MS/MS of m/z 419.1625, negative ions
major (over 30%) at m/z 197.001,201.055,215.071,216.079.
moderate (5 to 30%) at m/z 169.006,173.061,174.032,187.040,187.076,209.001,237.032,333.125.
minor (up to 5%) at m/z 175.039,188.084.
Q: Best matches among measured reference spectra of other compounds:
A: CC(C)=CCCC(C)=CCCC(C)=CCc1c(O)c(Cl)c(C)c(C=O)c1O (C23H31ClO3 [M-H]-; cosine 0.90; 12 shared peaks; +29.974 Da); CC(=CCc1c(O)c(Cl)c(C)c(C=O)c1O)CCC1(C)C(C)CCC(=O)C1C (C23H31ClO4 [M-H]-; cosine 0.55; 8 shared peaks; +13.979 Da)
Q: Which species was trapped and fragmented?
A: [M-H]-
Q: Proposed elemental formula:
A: C23H29ClO5
Q: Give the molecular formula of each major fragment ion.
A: 216.079 C13H12O3-, 215.071 C13H11O3-, 201.055 C12H9O3-, 197.001 C9H6ClO3-, 187.040 C11H7O3-
Q: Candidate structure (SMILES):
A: CC(=CCc1c(O)c(Cl)c(C)c(C=O)c1O)CCC=C(C)C1CC(=O)C(C)(C)O1
Q: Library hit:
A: Ascofuranone
Q: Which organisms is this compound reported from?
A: Septoria viciae, Ascochyta viciae, Acremonium egyptiacum
Q: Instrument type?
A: Orbitrap ID-X
Q: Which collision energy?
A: 60% (normalized)
